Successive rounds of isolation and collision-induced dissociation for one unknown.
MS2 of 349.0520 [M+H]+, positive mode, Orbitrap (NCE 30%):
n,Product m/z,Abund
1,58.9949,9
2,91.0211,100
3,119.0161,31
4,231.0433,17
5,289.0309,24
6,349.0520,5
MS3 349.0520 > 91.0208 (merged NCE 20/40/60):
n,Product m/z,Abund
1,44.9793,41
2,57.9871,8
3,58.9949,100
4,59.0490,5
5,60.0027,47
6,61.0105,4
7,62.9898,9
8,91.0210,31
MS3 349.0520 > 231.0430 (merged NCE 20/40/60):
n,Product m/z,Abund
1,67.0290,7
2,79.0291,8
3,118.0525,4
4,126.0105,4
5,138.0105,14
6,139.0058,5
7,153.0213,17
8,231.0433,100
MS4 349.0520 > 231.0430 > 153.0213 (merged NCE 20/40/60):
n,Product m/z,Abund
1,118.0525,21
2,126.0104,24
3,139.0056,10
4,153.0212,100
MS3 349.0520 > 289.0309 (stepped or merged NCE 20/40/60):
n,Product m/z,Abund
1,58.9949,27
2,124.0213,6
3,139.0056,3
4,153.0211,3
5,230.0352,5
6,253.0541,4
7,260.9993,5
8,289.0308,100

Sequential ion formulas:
C15H14ClN4O2S+ -(C12H7ClN4O)-> C3H7OS+
C15H14ClN4O2S+ -(C4H6O2S)-> C11H8ClN4+
C15H14ClN4O2S+ -(C2H4O2)-> C13H10ClN4S+
Formula	C15H13ClN4O2S
Smiles	COC(=O)C(C)Sc1ccc2nnc(-c3ccc(Cl)cc3)n2n1
